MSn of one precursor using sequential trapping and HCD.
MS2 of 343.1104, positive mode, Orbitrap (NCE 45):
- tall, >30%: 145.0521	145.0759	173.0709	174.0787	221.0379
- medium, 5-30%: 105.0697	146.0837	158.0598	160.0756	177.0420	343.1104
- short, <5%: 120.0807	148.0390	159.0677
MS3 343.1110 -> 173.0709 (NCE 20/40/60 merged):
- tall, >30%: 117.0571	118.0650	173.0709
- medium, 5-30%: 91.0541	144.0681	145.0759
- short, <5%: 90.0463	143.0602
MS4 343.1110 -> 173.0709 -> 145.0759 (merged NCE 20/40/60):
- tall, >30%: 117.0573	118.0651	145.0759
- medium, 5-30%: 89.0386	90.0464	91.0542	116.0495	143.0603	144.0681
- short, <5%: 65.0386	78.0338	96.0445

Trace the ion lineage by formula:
C18H19N2O3S+ -(C8H10O2S)-> C10H9N2O+ -(CO)-> C9H9N2+
- Precursor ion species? [M+H]+
- Which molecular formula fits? C18H18N2O3S
- Molecular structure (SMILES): Cc1cccc(CS(=O)(=O)NCc2ccc(-c3ccco3)nc2)c1
